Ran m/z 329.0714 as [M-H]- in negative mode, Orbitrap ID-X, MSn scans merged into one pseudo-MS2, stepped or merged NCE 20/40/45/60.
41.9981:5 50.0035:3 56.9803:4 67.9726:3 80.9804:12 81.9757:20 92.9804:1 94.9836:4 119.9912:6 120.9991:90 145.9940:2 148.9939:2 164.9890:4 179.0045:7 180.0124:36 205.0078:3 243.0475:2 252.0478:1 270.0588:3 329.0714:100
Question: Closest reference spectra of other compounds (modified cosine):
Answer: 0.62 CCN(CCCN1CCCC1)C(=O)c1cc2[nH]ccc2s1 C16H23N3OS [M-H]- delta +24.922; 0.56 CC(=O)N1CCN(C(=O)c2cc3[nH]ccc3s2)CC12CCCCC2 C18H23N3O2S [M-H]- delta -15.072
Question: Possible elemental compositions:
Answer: C15H14N4O3S (0.0 ppm), C12H15FN4O4S (-3.4 ppm), C10H18O12 (-3.5 ppm); 42 CHNOPSFCl formulas within 5 ppm
Question: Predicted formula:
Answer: C15H14N4O3S
Question: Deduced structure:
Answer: COC(=O)c1cc2[nH]c(C(=O)N3Cc4cnn(C)c4C3)cc2s1
